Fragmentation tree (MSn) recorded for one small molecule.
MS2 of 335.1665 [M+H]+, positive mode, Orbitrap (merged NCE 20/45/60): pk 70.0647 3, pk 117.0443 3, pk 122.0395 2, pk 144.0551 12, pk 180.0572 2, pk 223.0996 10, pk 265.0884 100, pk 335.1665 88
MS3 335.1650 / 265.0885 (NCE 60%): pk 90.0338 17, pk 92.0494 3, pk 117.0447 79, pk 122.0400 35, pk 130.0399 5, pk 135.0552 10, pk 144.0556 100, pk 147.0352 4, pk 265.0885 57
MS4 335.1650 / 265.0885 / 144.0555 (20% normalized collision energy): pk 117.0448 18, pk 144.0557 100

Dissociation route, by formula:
C20H20FN4+, minus C5H10 gives C15H10FN4+
Q: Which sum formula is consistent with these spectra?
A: C20H19FN4
Q: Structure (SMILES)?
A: CCCCCn1c(-c2ccc(F)cc2)nc2nc3ccccc3nc21
